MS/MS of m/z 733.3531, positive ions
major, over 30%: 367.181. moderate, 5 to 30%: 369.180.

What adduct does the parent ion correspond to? [2M+H]+. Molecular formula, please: C17H26N4O3S. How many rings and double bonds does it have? 7. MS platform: Bruker timsTOF Pro 2. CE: 20 eV. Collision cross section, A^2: 253.6.
